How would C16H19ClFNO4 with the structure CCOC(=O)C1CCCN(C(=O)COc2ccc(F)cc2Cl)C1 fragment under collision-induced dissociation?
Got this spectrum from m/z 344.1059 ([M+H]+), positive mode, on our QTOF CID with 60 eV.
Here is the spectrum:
dominant (above 30% of base peak): m/z 84.0808; 82.0650; 126.0918; 128.9906; 95.0292
intermediate (5-30%): m/z 110.0605; 128.0710; 94.0652; 156.1026; 83.0723; 159.0007; 68.0496; 67.0543; 96.0807; 131.0061; 97.0886; 108.9844; 99.0440; 156.9965
Ion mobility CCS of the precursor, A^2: 175.8
